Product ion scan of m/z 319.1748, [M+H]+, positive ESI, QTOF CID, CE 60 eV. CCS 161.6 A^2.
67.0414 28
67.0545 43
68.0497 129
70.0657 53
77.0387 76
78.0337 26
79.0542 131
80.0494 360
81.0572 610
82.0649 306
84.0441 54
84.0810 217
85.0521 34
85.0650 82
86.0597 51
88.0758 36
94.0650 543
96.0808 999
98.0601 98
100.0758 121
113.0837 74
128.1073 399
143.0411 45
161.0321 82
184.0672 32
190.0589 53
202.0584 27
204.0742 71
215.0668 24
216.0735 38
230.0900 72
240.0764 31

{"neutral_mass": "318.1667", "formula": "C14H21F3N4O", "fragments": "128.1073 C7H14NO+; 96.0808 C6H10N+; 94.0650 C6H8N+", "groups": "methoxy, tertiary amine, pyrrolidine, pyrimidine, trifluoromethyl", "smiles": "COC1CC(CN(C)c2nc(C)cc(C(F)(F)F)n2)N(C)C1", "name": "N-{[(2S,4S)-4-methoxy-1-methylpyrrolidin-2-yl]methyl}-N,4-dimethyl-6-(trifluoromethyl)pyrimidin-2-amine"}
